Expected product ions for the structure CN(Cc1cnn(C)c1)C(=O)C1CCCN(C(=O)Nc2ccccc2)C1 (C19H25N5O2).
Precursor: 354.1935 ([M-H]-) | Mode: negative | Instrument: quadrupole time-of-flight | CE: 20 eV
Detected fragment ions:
medium	229.099 [C13H13N2O2-]; 261.135 [C13H17N4O2-]
large	92.051 [C6H6N-]; 354.193 [C19H24N5O2-]
Ion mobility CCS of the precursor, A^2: 183.8
